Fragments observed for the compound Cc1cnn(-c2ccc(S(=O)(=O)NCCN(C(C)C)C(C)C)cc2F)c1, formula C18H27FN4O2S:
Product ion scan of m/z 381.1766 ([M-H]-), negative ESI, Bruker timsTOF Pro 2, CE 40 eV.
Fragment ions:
> 30 %: 175.068 / 239.030
5–30 %: 155.062 / 190.078 / 381.177
≤ 5 %: 191.061 / 317.214 / 323.099
Ion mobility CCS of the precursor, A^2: 200.0
